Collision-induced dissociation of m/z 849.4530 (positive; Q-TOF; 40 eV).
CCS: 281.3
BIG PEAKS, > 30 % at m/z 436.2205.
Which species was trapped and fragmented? [2M+Na]+. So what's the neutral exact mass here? 413.2315. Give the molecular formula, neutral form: C23H31N3O4. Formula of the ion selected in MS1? C46H62N6NaO8+. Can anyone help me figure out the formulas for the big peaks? 436.2205 C23H31N3NaO4+.
